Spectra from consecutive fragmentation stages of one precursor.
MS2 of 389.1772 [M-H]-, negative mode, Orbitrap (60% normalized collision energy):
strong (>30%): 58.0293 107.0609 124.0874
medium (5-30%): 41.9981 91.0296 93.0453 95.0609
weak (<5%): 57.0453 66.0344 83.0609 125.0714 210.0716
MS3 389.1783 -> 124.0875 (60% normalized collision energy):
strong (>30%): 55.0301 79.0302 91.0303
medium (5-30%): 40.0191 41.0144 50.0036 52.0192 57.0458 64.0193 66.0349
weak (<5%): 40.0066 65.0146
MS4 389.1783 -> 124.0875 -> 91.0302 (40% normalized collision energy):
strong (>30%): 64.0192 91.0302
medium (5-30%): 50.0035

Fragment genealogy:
C23H22FN4O- -(C17H12FNO)-> C6H10N3- -(CH7N)-> C5H3N2-
Formula: C23H23FN4O
Smiles: Cn1cc(CCNC(=O)CCc2c(-c3ccccc3)[nH]c3ccc(F)cc23)cn1
